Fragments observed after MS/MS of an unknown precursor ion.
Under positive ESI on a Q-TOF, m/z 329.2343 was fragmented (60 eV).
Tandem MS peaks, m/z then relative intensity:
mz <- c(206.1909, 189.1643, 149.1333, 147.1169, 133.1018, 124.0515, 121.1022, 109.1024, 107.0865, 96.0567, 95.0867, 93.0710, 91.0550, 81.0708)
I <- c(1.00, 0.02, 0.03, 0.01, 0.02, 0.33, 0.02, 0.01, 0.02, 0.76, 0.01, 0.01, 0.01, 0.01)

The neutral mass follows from [M+H]+ as 329.2343 - 1.0073 = 328.2270 Da.
Only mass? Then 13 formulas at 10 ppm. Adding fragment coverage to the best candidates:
C16H29FN4O2 -1.3 ppm, 100%
C19H28N4O +2.2 ppm, 100%
C16H32N4OS -8.1 ppm, 100%
Result: C19H28N4O (+2.2 ppm, RDBE 8). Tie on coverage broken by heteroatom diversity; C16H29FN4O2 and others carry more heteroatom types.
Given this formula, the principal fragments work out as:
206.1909 C14H24N+, loss of C5H5N3O
149.1333 C11H17+, loss of C8H12N4O
124.0515 C5H6N3O+, loss of C14H23N
96.0567 C4H6N3+, loss of C15H23NO
Top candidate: 1-{spiro[adamantane-2,4'-piperidin]-1'-yl}-3-(4H-1,2,4-triazol-3-yl)propan-1-one, C19H28N4O, SMILES O=C(CCc1nnc[nH]1)N1CCC2(CC1)C1CC3CC(C1)CC2C3
